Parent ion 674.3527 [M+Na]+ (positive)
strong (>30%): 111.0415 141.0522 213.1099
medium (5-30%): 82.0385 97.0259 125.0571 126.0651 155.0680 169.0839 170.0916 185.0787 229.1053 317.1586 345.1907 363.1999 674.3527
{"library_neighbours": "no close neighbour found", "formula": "C34H53NO11", "smiles": "C=CCN1CCC23c4c5ccc(O)c4OC2C(OCCOCCOCCOCCOCCOCCOCCOC)CCC3(O)C1C5", "name": "Naloxegol", "instrument": "Orbitrap ID-X, MSn scans merged into one pseudo-MS2", "collision_energy": "NCE 20/40/60 merged"}
